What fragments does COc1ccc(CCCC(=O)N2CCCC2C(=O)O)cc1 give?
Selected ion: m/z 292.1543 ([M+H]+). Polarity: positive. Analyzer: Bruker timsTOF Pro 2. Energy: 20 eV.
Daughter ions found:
WEAK [<5%] | 70.0666 [C4H8N+]; 135.0813 [C9H11O+]
MEDIUM [5-30%] | 121.0658 [C8H9O+]; 159.0809 [C11H11O+]; 292.1545 [C16H22NO4+]
STRONG [>30%] | 116.0716 [C5H10NO2+]; 177.0918 [C11H13O2+]
